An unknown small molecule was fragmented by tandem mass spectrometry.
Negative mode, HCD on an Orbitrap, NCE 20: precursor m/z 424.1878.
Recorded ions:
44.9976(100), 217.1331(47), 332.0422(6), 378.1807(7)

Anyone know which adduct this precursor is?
[M+HCOO]-
Neutral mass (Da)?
379.1896
NEUTRAL_LOSSES:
CH2O2 (formic acid from the adduct) to 378.1807
What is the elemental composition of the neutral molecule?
C22H25N3O3
Annotated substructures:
amide, urea, benzene ring, piperidine
Structure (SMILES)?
O=C(NCc1ccccc1)C1CCN(C(=O)NC2COc3ccccc32)CC1
Exam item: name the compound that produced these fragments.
N4-benzyl-N1-(2,3-dihydro-1-benzofuran-3-yl)piperidine-1,4-dicarboxamide
